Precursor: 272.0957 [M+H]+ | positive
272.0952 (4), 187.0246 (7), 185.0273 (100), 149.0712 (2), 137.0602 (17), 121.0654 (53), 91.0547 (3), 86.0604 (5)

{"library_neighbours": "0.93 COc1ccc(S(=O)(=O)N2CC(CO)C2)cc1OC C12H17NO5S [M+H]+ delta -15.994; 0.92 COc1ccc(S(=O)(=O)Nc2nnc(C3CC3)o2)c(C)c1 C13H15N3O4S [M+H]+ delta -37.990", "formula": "C12H17NO4S", "smiles": "COc1ccc(S(=O)(=O)N2CCOCC2)c(C)c1", "instrument": "Bruker timsTOF Pro 2", "collision_energy": "20 eV", "ccs": "155.1"}
